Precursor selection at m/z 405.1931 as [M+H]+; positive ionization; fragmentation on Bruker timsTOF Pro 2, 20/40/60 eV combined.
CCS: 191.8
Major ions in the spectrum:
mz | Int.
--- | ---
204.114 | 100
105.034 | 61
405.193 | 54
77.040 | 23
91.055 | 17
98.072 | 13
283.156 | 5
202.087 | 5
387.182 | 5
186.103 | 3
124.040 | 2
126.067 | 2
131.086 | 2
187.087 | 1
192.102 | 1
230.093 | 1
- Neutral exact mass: 404.1848
- What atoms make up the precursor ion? C23H25N4O3+
- Annotate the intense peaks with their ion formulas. 204.114 C11H14N3O+, 105.034 C7H5O+, 77.040 C6H5+
- formula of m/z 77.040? C6H5+
- Which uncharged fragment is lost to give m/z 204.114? C12H11NO2
- Give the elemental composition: C23H24N4O3
- RDBE: 14
- Which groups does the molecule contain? amide, lactam, benzene ring
- Structure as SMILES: CC(CNC(=O)c1ccccc1)c1noc(C2CCN(Cc3ccccc3)C2=O)n1
